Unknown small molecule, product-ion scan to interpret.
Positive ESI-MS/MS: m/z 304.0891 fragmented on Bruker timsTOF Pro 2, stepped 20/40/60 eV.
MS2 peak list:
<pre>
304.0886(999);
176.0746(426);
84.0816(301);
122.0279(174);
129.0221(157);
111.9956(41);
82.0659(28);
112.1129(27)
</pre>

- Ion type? [M+H]+
- Which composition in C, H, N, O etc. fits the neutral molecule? C12H18ClN3O2S
- 2D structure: CCS(=O)(=O)N1CCC(Nc2ccc(Cl)cn2)CC1
- Compound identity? 5-chloro-N-[1-(ethanesulfonyl)piperidin-4-yl]pyridin-2-amine
